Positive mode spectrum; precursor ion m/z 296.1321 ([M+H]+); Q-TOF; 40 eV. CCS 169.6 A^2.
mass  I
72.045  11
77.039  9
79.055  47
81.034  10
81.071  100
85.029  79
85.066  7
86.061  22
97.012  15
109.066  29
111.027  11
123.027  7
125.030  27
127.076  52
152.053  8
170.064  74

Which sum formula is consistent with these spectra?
C15H21NO3S
Assigned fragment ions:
170.064 C8H12NOS+, 127.076 C7H11O2+, 85.029 C4H5O2+, 81.071 C6H9+, 79.055 C6H7+
Which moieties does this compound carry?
amide; morpholine; thiophene
Record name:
3-(oxolan-2-yl)-1-[2-(thiophen-2-yl)morpholin-4-yl]propan-1-one
Write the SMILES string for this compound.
O=C(CCC1CCCO1)N1CCOC(c2cccs2)C1
